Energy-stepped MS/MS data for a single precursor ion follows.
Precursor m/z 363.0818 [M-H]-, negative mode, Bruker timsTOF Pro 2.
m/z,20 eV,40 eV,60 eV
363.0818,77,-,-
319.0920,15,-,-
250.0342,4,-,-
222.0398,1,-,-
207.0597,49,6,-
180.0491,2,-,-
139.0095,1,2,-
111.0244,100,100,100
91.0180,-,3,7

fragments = 319.0920 C16H16FN2O2S-; 207.0597 C10H11N2OS-
formula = C17H17FN2O4S
smiles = Cc1nc(COc2ccc(F)cc2)sc1C(=O)N1CCCC1C(=O)O
